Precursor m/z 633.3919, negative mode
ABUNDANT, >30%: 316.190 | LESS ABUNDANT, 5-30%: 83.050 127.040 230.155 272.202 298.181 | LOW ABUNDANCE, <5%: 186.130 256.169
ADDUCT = [2M-H]-
FORMULA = C19H27NO3
NAME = 5-(7-tert-butyl-1,2,3,4-tetrahydroisoquinolin-2-yl)-3-methyl-5-oxopentanoic acid
SMILES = CC(CC(=O)O)CC(=O)N1CCc2ccc(C(C)(C)C)cc2C1
INSTRUMENT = Bruker timsTOF Pro 2
COLLISION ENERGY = 60 eV
CCS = 259.0
